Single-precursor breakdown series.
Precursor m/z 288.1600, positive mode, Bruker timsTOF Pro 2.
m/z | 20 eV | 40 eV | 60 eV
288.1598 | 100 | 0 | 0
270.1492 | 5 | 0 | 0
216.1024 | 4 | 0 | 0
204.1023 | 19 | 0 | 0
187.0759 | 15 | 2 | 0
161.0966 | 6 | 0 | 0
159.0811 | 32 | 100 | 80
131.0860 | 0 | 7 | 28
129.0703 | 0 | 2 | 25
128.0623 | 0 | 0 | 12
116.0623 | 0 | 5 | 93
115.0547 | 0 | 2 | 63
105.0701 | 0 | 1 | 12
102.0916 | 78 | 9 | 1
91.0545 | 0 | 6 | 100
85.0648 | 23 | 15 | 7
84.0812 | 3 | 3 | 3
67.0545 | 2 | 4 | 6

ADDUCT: [M+H]+
FRAGMENTS: 204.1023 C12H14NO2+, 187.0759 C12H11O2+, 159.0811 C11H11O+, 131.0860 C10H11+, 129.0703 C10H9+, 128.0623 C10H8+, 116.0623 C9H8+, 115.0547 C9H7+
FORMULA: C17H21NO3
SMILES: c12ccc(C)c(C)c1occ2CC(=O)NCC1CCCO1
